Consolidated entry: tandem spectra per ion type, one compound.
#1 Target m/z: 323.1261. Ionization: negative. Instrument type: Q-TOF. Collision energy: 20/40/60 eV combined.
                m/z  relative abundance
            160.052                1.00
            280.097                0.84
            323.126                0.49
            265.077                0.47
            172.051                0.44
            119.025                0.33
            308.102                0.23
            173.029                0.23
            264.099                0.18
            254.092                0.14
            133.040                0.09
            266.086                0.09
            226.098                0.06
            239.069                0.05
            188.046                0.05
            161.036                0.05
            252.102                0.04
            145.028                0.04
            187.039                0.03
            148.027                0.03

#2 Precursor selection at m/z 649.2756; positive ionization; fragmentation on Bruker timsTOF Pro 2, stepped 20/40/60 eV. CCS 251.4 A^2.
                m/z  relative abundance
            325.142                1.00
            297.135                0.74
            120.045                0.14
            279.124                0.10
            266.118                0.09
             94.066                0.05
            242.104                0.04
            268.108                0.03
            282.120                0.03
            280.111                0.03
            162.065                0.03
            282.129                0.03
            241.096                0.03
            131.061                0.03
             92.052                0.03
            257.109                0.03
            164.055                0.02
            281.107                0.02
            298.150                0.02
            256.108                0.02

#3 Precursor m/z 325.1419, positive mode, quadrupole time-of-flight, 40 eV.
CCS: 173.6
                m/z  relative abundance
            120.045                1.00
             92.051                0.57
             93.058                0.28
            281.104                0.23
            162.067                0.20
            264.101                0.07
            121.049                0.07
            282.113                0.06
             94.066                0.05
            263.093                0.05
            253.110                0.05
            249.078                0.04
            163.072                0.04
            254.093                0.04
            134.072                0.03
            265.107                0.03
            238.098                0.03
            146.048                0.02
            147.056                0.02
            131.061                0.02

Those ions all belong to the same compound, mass 324.1334 from 323.1261 as [M-H]-; 324.1342 from 649.2756 as [2M+H]+; 324.1346 from 325.1419 as [M+H]+.
{"formula": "C16H16N6O2", "fragments": "from the [M-H]- precursor, 308.102 C15H12N6O2-; 172.051 C9H6N3O-; 160.052 C8H6N3O-; 133.040 C7H5N2O-; 119.025 C6H3N2O-", "smiles": "COc1ccc(NC(=O)c2ccc(C)nc2)cc1-n1nnnc1C"}
